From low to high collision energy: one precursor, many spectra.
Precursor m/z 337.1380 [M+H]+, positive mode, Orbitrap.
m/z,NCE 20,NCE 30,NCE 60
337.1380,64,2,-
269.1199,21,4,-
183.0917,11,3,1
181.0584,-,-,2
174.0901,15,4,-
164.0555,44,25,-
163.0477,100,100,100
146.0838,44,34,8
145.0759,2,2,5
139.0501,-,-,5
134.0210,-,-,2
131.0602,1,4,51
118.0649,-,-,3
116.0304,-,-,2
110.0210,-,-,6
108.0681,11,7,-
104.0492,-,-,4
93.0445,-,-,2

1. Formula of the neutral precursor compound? C15H15F3N6
2. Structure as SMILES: c1c(-c2cccc(NC)c2)nnn1Cc1cc(C(F)(F)F)nn1C
